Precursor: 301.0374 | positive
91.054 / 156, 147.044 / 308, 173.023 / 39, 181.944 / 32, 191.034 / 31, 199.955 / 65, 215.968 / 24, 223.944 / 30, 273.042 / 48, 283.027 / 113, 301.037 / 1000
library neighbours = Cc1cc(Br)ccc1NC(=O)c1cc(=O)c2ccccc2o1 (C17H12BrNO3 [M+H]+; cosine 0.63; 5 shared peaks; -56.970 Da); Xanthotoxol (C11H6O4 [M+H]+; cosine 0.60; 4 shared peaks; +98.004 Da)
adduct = [M+H]+
candidate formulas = C15H9ClN2O3 (-0.2 ppm), C9H14Cl2F4O2 (-1.9 ppm), C10H12ClF3N2OS (-3.2 ppm); 34 CHNOPSFCl formulas within 5 ppm
formula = C15H9ClN2O3
precursor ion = C15H10ClN2O3+
fragments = 283.027 C15H8ClN2O2+, 273.042 C14H10ClN2O2+, 173.023 C10H5O3+, 147.044 C9H7O2+
neutral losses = H2O (water) to 283.027, CO (carbon monoxide) to 273.042
smiles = O=C(Nc1ccc(Cl)cn1)c1cc(=O)c2ccccc2o1
name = N-(5-chloro-2-pyridinyl)-4-oxo-4H-chromene-2-carboxamide
instrument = Orbitrap ID-X
collision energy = NCE 20
